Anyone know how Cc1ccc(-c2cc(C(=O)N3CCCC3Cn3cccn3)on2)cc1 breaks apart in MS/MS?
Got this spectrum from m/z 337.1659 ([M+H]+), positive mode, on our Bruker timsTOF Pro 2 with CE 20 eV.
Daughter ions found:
peaks = {
    269.129: 1.00,
    337.166: 0.36,
    112.076: 0.10,
    158.061: 0.10,
    152.119: 0.03,
    84.081: 0.02
}
Collision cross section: 187.1
